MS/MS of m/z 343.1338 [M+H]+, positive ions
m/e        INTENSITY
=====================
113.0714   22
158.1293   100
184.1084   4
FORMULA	C15H20ClFN4O2
FRAGMENTS	184.1084 C8H14N3O2+; 158.1293 C7H16N3O+; 113.0714 C5H9N2O+
SMILES	CN(C)C(=O)N1CCN(C(=O)NCc2ccc(Cl)cc2F)CC1
INSTRUMENT	Bruker timsTOF Pro 2
COLLISION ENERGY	20 eV
CCS	168.9
